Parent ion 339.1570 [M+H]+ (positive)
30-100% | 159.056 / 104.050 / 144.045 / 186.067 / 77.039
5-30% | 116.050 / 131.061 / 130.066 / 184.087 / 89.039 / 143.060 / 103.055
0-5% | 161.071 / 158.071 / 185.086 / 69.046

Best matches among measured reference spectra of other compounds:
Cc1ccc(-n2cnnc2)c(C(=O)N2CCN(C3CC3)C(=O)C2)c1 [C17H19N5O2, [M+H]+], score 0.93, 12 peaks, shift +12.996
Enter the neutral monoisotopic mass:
338.1491
Provide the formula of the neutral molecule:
C17H18N6O2
Assign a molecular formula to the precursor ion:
C17H19N6O2+
Report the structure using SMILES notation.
Cc1ccc(-n2cnnc2)c(C(=O)NC2CC(O)C2n2cccn2)c1
MS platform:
Bruker timsTOF Pro 2
Which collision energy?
60 eV
CCS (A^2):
182.5
